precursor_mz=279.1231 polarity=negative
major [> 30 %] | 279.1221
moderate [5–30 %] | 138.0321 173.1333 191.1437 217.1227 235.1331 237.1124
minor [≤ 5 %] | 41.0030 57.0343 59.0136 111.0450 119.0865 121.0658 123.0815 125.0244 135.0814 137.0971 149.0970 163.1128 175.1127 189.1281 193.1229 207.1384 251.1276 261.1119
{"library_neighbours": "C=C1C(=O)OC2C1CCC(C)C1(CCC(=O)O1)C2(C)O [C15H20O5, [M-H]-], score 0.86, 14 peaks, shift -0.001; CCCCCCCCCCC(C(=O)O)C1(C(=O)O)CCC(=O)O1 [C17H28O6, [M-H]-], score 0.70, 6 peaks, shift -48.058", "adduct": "[M-H]-", "neutral_mass": "280.1311", "formula": "C15H20O5", "instrument": "Orbitrap ID-X", "collision_energy": "NCE 20/30/60 merged"}
